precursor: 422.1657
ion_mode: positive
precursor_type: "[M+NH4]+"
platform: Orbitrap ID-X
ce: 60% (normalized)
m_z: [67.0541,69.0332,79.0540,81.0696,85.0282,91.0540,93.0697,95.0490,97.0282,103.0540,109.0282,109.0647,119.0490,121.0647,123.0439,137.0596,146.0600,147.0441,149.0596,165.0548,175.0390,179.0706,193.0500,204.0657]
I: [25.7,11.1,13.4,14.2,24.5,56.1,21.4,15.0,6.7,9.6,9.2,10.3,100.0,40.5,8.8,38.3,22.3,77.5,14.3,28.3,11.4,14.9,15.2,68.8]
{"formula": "C17H24O11", "fragments": "147.0441 C9H7O2+, 119.0490 C8H7O+, 91.0540 C7H7+", "class": "Terpene glycosides", "np_class": "Terpenoids > Monoterpenoids", "smiles": "OCC1OC(OC2OC=C(C(=O)OC)C3CCC(C(=O)O)C23)C(O)C(O)C1O", "name": "11-Methylforsythide", "reported_from": "Forsythia europaea"}
